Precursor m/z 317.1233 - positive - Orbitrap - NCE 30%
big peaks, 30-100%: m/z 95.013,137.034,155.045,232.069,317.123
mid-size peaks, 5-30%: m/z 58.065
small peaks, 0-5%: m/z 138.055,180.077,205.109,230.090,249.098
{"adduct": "[M+H]+", "neutral_mass": "316.1172", "precursor_ion": "C15H17N4O4+", "fragments": "249.098 C11H13N4O3+, 180.077 C8H10N3O2+, 138.055 C7H8NO2+, 137.034 C6H5N2O2+, 95.013 C5H3O2+, 58.065 C3H8N+", "formula": "C15H16N4O4", "rdbe": "10", "groups": "amide, piperazine, furan", "smiles": "C1CN(C(=O)c2ccc(=O)n(C)n2)CCN1C(=O)c1ccco1"}
